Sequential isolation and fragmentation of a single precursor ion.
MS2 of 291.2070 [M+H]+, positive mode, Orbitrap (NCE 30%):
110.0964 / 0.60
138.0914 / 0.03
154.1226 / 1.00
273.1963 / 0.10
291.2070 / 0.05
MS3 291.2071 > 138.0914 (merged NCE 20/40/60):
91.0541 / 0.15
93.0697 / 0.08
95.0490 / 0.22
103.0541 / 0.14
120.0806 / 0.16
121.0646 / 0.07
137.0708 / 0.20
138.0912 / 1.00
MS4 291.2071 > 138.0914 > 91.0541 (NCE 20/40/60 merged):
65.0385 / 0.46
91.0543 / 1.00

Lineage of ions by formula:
C17H27N2O2+ -(C9H15NO)-> C8H12NO+ -(CH5NO)-> C7H7+
Give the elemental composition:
C17H26N2O2
Structure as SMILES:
CCc1ccc(O)c(NC(=O)CC(C)C2CCCNC2)c1
Chemical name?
N-(5-ethyl-2-hydroxyphenyl)-3-(piperidin-3-yl)butanamide
